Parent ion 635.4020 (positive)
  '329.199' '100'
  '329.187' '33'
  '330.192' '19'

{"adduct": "[2M+Na]+", "neutral_mass": "306.2056", "formula": "C16H26N4O2", "instrument": "Bruker timsTOF Pro 2", "collision_energy": "20 eV", "ccs": "252.8"}
